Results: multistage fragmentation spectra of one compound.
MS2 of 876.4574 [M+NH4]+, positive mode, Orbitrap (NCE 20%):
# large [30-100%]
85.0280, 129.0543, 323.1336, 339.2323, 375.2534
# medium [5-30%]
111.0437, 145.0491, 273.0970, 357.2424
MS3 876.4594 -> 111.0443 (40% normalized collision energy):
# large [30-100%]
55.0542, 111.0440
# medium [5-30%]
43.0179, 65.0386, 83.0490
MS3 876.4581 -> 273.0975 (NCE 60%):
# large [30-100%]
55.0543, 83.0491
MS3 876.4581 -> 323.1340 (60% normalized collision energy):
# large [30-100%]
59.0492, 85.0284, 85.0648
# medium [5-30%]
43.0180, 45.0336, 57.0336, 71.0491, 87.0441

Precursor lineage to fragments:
C42H70NO18+ -(C36H63NO16)-> C6H7O2+
C42H70NO18+ -(C30H53NO11)-> C12H17O7+
C42H70NO18+ -(C29H47NO9)-> C13H23O9+
Which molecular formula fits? C42H66O18. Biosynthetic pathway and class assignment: Terpenoids; Steroids; Cardenolides. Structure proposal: C1CC2CC(OC3OC(C)C(OC4OC(COC5OC(CO)C(O)C(O)C5O)C(O)C(O)C4O)C(OC)C3O)CCC2(C)C2CCC3(C)C(C4=CC(=O)OC4)CCC3(O)C12. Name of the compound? Thevetin B.
